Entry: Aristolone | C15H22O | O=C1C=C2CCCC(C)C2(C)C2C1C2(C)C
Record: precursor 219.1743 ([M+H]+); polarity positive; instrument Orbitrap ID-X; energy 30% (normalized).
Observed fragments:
INTENSE [>30%]: m/z 121.065 177.128
MODERATE [5-30%]: m/z 107.049 109.101 149.096 159.117 163.112 175.112 219.175
FAINT [<5%]: m/z 97.101 131.086
